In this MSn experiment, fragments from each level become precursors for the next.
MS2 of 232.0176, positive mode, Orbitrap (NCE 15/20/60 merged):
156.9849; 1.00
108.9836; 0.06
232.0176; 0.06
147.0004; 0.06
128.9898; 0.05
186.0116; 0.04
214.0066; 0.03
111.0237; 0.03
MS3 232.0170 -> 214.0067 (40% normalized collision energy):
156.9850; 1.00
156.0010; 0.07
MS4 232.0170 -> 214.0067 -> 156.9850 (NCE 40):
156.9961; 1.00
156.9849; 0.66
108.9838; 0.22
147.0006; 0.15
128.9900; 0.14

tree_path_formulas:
C9H8ClFNO3+ -(H2O)-> C9H6ClFNO2+ -(C2H3NO)-> C7H3ClFO+
adduct	[M+H]+
formula	C9H7ClFNO3
name	2-[(2-chloro-6-fluorophenyl)formamido]acetic acid
smiles	c1(C(=O)NCC(=O)O)c(F)cccc1Cl
